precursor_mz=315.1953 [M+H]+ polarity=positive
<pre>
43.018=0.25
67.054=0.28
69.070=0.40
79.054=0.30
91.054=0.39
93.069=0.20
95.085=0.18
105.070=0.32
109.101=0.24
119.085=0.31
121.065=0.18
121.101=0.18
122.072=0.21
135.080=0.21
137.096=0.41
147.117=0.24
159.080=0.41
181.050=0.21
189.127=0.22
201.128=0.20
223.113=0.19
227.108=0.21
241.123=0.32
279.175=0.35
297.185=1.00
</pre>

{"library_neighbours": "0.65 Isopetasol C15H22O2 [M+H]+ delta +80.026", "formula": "C20H26O3", "fragments": "297.185 C20H25O2+, 279.175 C20H23O+, 241.123 C16H17O2+, 159.080 C11H11O+, 137.096 C9H13O+, 105.070 C8H9+, 91.054 C7H7+, 69.070 C5H9+", "rdbe": "8", "smiles": "CC(C=CC1=C(C)C(=O)CCC1(C)C)=CC=CC(C)=CC(=O)O", "name": "4-Oxoretinoic acid", "instrument": "Orbitrap ID-X", "collision_energy": "merged NCE 20/30/60"}
